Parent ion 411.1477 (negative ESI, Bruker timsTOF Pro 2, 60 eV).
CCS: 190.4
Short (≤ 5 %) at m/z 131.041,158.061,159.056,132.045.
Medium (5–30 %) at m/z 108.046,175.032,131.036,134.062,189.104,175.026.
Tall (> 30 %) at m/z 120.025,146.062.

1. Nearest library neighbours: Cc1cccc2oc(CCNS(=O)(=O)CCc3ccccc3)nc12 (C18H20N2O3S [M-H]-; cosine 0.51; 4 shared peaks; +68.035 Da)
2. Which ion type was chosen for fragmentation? [M+HCOO]-
3. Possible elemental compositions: C14H27ClN4O3S (+0.7 ppm), C20H19FN4O2 (+0.8 ppm), C10H26ClF2N6O2P (-4.5 ppm), C15H27F5S2 (+5.6 ppm), C17H23ClN4O3 (+9.9 ppm); 87 CHNOPSFCl formulas within 10 ppm
4. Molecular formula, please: C20H19FN4O2
5. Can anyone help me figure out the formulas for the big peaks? 175.032 C9H4FN2O-; 158.061 C10H8NO-; 146.062 C9H8NO-; 120.025 C7H3FN-; 108.046 C6H6NO-
6. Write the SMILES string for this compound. N#Cc1ccc(CNC(=O)N2CC3CC(C2)c2cccc(=O)n2C3)cc1F
